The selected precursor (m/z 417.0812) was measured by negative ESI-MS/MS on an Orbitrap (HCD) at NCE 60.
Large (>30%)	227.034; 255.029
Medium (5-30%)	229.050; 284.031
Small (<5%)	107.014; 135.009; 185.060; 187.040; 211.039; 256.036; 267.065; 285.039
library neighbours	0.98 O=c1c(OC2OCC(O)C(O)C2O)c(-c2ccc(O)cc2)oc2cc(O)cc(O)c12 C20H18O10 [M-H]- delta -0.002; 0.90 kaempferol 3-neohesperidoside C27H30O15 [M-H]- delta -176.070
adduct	[M-H]-
formula	C20H18O10
class	Flavonoid glycosides
np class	Shikimates and Phenylpropanoids / Flavonoids
name	Juglanin
smiles	O=c1c(OC2OC(CO)C(O)C2O)c(-c2ccc(O)cc2)oc2cc(O)cc(O)c12
